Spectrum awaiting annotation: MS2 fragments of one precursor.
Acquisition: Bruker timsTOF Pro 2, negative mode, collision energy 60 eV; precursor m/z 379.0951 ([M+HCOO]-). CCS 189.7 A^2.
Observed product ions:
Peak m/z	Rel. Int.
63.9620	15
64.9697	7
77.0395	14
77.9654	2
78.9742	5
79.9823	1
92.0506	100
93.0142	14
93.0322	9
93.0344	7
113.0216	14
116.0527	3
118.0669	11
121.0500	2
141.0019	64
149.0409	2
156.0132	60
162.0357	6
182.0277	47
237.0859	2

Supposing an [M+HCOO]- ion, M works out to 379.0951 - 44.9982 = 334.0969 Da.
Accurate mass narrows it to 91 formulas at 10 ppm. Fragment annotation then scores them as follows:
C9H15FN8O3S -0.9 ppm, 100%
C17H19FN2S2 -1.4 ppm, 98%
C10H19N6O3PS -2.4 ppm, 100%
C12H14N8O2S +2.6 ppm, 100%
C16H18N2O4S -5.5 ppm, 100%
Equally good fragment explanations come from C16H18N2O4S and C12H14N8O2S. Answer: C16H18N2O4S, with -5.5 ppm error and RDBE 9.
Fragments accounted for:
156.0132 C6H6NO2S-, loss of C11H13NO4
141.0019 C6H5O2S-, loss of C11H14N2O4
118.0669 C8H8N-, loss of C9H11NO6S
92.0506 C6H6N-, loss of C11H13NO6S
77.0395 C6H5-, loss of C11H14N2O6S
64.9697 HO2S-, loss of C17H18N2O4
63.9620 O2S-, loss of C17H19N2O4
Parts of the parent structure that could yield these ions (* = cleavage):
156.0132 *c1ccc(NS(*)(=O)=O)cc1
77.0395 *c1ccc(*)cc1
The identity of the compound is COc1cc(C(=O)Nc2ccc(NS(C)(=O)=O)cc2)ccc1C, formula C16H18N2O4S.
